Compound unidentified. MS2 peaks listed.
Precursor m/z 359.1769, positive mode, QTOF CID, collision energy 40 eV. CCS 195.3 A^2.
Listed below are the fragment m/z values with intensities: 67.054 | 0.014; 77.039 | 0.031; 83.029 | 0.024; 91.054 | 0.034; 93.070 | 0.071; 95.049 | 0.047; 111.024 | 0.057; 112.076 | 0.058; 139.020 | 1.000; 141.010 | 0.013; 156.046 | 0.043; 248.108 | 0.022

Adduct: [M+H]+
Neutral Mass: 358.1693
Precursor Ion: C20H24FN2O3+
Fragments: 156.046 C7H7FNO2+, 139.020 C7H4FO2+, 112.076 C6H10NO+, 111.024 C6H4FO+, 95.049 C6H7O+, 93.070 C7H9+, 91.054 C7H7+, 77.039 C6H5+
Diagnostic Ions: 77.039 = phenyl
Formula: C20H23FN2O3
Rdbe: 10
Groups: amide; phenol; benzene ring; pyrrolidine; aryl fluoride
Smiles: O=C(NC1CC2(CCN(C(=O)c3cc(O)ccc3F)C2)C1)C1CC12CC2
